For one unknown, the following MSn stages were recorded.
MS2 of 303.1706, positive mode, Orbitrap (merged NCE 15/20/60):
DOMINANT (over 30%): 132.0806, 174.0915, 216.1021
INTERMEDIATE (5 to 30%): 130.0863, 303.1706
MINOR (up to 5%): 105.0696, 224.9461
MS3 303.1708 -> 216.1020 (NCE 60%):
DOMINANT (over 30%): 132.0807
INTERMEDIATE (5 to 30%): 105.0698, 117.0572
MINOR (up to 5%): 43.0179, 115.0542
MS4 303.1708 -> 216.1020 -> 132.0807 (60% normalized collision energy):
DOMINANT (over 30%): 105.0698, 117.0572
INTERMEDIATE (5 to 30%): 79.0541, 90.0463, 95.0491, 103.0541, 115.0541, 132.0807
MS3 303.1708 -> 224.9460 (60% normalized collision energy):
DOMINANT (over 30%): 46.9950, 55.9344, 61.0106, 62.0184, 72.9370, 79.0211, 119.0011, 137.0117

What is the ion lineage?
C17H23N2O3+ -(C4H9NO)-> C13H14NO2+ -(C4H4O2)-> C9H10N+
1. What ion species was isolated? [M+H]+
2. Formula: C17H22N2O3
3. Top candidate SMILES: c12ccccc1C(CC(=O)N1CC(C)(O)C1)N(C(C)=O)CC2
